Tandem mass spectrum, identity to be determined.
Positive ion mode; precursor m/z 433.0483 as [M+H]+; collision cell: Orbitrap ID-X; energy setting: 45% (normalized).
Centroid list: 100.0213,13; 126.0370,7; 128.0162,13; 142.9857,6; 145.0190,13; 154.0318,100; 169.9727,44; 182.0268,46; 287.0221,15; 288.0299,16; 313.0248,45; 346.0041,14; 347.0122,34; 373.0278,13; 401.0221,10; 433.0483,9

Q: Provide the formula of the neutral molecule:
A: C17H15F3N2O4S2
Q: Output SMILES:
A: c1(-n2c(SC(C)C(=O)OC)nc3c(c2=O)SCC3)ccc(OC(F)(F)F)cc1
